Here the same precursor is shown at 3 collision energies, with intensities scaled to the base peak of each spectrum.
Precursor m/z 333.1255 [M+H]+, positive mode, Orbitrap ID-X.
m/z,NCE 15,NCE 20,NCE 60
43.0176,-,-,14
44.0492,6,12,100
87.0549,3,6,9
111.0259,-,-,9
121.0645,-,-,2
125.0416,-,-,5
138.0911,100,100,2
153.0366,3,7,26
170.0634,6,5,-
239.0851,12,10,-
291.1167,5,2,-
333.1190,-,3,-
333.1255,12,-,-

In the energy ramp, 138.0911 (C8H12NO+) starts as the base peak and 44.0492 (C2H6N+) ends as it.
- Which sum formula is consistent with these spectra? C17H20N2O3S
- Molecular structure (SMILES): CC(=O)c1ccc(CCNC(=O)NCCOc2ccccc2)s1
